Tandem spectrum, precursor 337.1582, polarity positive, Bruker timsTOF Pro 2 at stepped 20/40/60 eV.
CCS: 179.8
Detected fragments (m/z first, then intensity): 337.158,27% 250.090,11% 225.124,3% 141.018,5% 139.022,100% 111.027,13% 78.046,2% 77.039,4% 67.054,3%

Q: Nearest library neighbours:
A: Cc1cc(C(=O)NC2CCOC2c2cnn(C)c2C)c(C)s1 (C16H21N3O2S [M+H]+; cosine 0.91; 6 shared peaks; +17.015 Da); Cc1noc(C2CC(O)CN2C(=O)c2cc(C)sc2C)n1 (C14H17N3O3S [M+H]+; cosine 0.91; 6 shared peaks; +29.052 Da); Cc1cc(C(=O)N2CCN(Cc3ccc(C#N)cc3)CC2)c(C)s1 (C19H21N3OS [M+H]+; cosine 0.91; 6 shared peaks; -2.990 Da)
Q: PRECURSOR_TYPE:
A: [M+H]+
Q: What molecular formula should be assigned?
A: C17H24N2O3S
Q: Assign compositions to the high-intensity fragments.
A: 250.090 C13H16NO2S+, 139.022 C7H7OS+, 111.027 C6H7S+, 77.039 C6H5+
Q: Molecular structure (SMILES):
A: Cc1cc(C(=O)N2CCCC(C(=O)N3CCOCC3)C2)c(C)s1
